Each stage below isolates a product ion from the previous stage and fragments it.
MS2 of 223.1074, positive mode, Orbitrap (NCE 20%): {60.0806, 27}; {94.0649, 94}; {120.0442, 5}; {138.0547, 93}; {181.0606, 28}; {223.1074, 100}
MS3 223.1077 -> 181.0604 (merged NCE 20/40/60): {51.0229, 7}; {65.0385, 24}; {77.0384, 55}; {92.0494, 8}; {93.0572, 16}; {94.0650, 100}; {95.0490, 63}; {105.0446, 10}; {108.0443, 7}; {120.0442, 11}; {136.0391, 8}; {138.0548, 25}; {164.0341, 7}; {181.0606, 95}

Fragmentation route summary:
C11H15N2O3+ -(C3H6)-> C8H9N2O3+
Adduct	[M+H]+
Formula	C11H14N2O3
Smiles	CC(C)NC(=O)Nc1ccc(C(=O)O)cc1
